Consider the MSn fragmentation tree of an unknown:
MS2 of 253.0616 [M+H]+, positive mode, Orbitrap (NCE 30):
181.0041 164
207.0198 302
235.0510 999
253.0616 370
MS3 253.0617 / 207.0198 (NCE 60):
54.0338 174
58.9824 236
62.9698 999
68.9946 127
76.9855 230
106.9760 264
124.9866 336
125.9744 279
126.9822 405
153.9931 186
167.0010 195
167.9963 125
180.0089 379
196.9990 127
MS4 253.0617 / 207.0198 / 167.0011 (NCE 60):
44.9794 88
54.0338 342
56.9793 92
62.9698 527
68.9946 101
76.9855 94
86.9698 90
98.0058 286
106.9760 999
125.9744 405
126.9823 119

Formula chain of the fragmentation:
C9H12F3N2OS+, minus C2H6O gives C7H6F3N2S+, minus C2H2N gives C5H4F3NS+
Q: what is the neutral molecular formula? C9H11F3N2OS. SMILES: c1nc(N2CCCC(O)C2)sc1C(F)(F)F.
